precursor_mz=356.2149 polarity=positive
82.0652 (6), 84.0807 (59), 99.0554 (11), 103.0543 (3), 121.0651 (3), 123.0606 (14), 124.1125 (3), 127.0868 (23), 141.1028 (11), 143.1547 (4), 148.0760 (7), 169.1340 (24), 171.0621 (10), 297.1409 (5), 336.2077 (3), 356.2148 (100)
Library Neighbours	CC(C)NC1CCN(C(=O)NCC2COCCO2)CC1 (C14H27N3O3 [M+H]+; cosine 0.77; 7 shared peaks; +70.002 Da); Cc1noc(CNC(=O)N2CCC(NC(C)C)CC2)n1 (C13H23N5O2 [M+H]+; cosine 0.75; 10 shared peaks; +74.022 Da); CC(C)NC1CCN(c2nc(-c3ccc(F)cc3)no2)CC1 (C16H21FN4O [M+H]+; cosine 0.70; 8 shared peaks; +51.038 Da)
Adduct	[M+H]+
Formula	C18H27F2N3O2
Smiles	FC(F)Oc1ccc(C)cc1CNC(=O)N1CCC(NC(C)C)CC1
Name	N-{[2-(difluoromethoxy)-5-methylphenyl]methyl}-4-[(propan-2-yl)amino]piperidine-1-carboxamide
Instrument	Bruker timsTOF Pro 2
Collision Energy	stepped 20/40/60 eV
Ccs	176.0
